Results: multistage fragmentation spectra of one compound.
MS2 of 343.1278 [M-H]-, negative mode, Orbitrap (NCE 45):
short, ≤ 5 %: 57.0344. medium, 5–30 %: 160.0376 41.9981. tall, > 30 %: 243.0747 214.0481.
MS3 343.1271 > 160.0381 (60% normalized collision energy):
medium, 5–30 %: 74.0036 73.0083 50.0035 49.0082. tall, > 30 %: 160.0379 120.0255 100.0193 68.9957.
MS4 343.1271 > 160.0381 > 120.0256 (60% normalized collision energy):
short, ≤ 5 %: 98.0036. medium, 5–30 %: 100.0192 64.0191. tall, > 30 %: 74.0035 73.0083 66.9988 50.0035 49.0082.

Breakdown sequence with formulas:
C16H18F3N2O3- -(C9H13NO3)-> C7H5F3N- -(F2H2)-> C7H3FN-
Question: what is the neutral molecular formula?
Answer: C16H19F3N2O3
Question: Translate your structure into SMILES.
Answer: CC(C)(C)OC(=O)N1CC(C(=O)Nc2cccc(C(F)(F)F)c2)C1
